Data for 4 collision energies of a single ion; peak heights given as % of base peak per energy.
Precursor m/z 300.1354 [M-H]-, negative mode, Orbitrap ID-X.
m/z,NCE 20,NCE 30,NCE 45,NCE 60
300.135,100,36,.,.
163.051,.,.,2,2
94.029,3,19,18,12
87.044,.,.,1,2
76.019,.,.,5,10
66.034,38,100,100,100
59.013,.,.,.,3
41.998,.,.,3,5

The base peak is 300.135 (C16H18N3O3-) when the collision energy is low and 66.034 (C4H4N-) when it is high.
formula: C16H19N3O3
smiles: O=C(NCCn1cccc1)c1ccc(OC2CCOC2)nc1
name: N-(2-(1H-pyrrol-1-yl)ethyl)-6-((tetrahydrofuran-3-yl)oxy)nicotinamide
